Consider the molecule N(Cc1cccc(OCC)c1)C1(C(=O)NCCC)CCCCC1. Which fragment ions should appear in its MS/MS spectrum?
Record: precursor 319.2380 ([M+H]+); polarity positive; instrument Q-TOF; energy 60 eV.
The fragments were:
65.039  2 <C5H5+>
77.039  45 <C6H5+>
79.054  31 <C6H7+>
91.054  41 <C7H7+>
105.070  3 <C8H9+>
107.049  100 <C7H7O+>
135.081  44 <C9H11O+>
CCS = 187.5
